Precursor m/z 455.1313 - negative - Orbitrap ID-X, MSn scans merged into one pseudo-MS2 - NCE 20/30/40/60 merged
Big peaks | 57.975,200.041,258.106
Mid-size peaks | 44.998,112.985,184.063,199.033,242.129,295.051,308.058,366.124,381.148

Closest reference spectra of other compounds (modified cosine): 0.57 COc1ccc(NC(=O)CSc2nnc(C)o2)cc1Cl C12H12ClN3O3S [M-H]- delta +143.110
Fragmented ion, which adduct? [M-H]-
Formulas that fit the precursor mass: C23H25ClN4O2S (-0.2 ppm), C12H30ClN4O10P (-0.5 ppm), C16H25FN2O12 (-1.3 ppm), C12H30ClFN6O5S2 (-1.3 ppm), C18H28ClF3N4S2 (-2.2 ppm); 159 CHNOPSFCl formulas within 5 ppm
Molecular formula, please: C23H25ClN4O2S
Structure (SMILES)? C1CN(C)CCC12N=C(SCC(=O)Nc1ccc(OC)c(Cl)c1)C(c1ccccc1)=N2
